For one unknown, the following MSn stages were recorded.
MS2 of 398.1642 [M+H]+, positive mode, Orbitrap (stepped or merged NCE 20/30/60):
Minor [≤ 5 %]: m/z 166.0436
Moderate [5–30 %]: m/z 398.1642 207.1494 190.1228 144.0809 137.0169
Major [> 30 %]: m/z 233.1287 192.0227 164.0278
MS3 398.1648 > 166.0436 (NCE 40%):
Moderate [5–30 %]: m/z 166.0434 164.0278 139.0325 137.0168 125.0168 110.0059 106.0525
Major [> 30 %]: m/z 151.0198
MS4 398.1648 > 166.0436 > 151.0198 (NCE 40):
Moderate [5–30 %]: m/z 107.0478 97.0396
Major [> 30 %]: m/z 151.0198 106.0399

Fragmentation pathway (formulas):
C20H24N5O2S+ -(C13H16N2O2)-> C7H8N3S+ -(CH3)-> C6H5N3S+
{"formula": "C20H23N5O2S", "smiles": "CNc1c(C(=O)NCCc2ccccc2N2CCOCC2)sc2nccnc12"}
